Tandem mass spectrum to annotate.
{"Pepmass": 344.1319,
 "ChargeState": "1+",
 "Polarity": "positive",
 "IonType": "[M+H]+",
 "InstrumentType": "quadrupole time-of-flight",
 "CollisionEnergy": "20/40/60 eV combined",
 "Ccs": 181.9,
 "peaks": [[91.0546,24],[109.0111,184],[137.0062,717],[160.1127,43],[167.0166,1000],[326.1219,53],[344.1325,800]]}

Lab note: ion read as [M+H]+, so M = 344.1319 - 1.0073 = 343.1246 Da.
Candidate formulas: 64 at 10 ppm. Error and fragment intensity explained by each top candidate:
C19H21NO3S +1.2 ppm, 100%
C16H22FNO4S -2.1 ppm, 97%
C13H22N5O2PS +4.2 ppm, 97%
Given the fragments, C19H21NO3S is the most plausible formula (+1.2 ppm; RDBE 10).
Breaking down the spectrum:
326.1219 C19H20NO2S+, loss of water (H2O)
167.0166 C8H7O2S+, loss of C11H15NO
160.1127 C11H14N+, loss of C8H8O3S
137.0062 C7H5OS+, loss of C12H17NO2
109.0111 C6H5S+, loss of C13H17NO3
Portions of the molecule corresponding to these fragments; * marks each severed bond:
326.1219 *CC1(c2ccccc2)CCN(C(=O)c2cc3c(s2)CCOC3)C1
167.0166 *C(=O)c1cc2c(s1)CCOC2
160.1127 *CC1(c2ccccc2)CCN(*)C1
137.0062 *c1cc2c(s1)CCOC2
The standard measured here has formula C19H21NO3S and structure O=C(c1cc2c(s1)CCOC2)N1CCC(CO)(c2ccccc2)C1.
A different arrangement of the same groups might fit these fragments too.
